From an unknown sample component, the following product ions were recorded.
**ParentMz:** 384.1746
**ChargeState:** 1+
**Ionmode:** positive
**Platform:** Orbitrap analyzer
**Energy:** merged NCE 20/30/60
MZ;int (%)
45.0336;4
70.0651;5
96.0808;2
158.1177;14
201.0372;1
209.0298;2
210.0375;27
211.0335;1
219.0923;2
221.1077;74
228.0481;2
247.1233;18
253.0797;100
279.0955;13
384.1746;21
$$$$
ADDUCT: [M+H]+
FORMULA: C21H25N3O2S
SMILES: OCCOCCN1CCN(C2=Nc3ccccc3Sc3ccccc32)CC1
NAME: quetiapine
